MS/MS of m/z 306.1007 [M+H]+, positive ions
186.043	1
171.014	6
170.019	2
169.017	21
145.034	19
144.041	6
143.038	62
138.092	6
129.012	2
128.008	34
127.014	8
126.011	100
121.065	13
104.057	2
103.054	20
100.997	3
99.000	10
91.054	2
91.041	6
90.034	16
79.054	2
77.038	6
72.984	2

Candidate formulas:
C7H18Cl2FN7O (+0.1 ppm), C15H16ClN3O2 (+1.0 ppm), C10H21F2NO3S2 (+1.1 ppm), C10H19ClF3N3S (-2.0 ppm), C21H11N3 (-6.1 ppm); 50 CHNOPSFCl formulas within 10 ppm
Formula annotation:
C15H16ClN3O2
Parent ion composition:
C15H17ClN3O2+
SMILES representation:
O=C(NCc1ccc(Cl)cn1)NC(CO)c1ccccc1
Instrument:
Bruker timsTOF Pro 2
Collision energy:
20/40/60 eV combined
CCS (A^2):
171.2
